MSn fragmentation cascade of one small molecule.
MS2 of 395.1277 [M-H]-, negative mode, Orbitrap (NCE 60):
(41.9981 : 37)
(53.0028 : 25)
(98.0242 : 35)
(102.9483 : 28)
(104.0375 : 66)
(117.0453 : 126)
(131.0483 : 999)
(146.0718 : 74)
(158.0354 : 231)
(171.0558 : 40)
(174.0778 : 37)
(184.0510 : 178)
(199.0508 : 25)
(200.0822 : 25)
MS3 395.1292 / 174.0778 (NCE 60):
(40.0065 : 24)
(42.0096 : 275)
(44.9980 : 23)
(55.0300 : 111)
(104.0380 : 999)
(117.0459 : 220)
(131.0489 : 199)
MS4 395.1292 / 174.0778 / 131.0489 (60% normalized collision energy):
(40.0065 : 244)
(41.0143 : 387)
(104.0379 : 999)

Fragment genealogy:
C19H19N6O2S-, minus C11H11NO2S gives C8H8N5-, minus CH3N2 gives C7H5N3-
{"formula": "C19H20N6O2S", "smiles": "Cn1nnnc1-c1cccc(NC(=O)CCC(=O)N2CCc3sccc3C2)c1"}
